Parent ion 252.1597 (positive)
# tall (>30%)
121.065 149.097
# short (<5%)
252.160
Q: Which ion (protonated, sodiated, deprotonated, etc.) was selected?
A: [M+H]+
Q: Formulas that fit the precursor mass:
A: C14H21NO3 (+1.1 ppm), C11H22FNO4 (-3.4 ppm), C12H18FN5 (-8.8 ppm); 8 CHNOPSFCl formulas within 10 ppm
Q: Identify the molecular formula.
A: C14H21NO3
Q: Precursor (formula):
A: C14H22NO3+
Q: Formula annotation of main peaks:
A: 149.097 C10H13O+, 121.065 C8H9O+
Q: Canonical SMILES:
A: CCN(CC(=O)O)C(C)Cc1ccc(OC)cc1
Q: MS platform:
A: Bruker timsTOF Pro 2
Q: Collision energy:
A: 20 eV
Q: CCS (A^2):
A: 154.5
